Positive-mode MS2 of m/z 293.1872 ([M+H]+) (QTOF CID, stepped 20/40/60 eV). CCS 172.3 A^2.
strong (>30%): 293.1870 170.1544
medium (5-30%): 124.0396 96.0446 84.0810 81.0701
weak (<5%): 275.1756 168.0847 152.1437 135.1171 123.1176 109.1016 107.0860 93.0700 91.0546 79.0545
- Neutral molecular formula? C16H24N2O3
- Precursor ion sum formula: C16H25N2O3+
- Which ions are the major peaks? 170.1544 C10H20NO+, 124.0396 C6H6NO2+, 96.0446 C5H6NO+, 84.0810 C5H10N+, 81.0701 C6H9+
- Rings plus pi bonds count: 6
- Structure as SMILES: C1(C2CCOCC2)CCCN(C(=O)Cc2cc(C)on2)C1
